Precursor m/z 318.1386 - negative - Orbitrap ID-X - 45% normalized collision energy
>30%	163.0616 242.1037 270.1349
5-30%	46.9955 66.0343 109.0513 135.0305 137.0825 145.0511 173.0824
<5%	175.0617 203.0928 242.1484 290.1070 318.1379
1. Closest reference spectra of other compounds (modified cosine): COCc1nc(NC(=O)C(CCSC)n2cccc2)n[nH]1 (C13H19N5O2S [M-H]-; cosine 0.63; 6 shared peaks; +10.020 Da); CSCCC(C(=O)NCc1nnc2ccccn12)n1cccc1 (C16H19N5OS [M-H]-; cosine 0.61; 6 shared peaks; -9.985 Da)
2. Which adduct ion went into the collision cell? [M-H]-
3. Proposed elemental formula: C15H21N5OS
4. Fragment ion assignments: 270.1349 C14H16N5O-, 242.1037 C12H12N5O-, 163.0616 C7H7N4O-, 145.0511 C7H5N4-, 137.0825 C6H9N4-, 135.0305 C5H3N4O-, 109.0513 C4H5N4-, 46.9955 CH3S-
5. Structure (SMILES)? CSCCC(C(=O)Nc1n[nH]c(C2CCC2)n1)n1cccc1
